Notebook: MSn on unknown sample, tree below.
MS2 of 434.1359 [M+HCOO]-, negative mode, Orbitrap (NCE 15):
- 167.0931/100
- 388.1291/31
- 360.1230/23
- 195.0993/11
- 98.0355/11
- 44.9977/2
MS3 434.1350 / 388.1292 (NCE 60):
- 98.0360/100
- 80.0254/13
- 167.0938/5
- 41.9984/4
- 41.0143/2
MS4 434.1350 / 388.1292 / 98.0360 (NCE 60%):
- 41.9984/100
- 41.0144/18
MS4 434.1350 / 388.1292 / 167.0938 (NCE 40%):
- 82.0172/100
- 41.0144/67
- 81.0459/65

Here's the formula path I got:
C18H21ClN7O4-, minus CH2O2 gives C17H19ClN7O2-, minus C10H8ClN3O gives C7H11N4O-
Q: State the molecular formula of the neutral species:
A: C17H20ClN7O2
Q: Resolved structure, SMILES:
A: c1ccc(Cl)c2c1C(NC(=O)N1CCN(C(=O)Cn3cnnn3)CC1)CC2
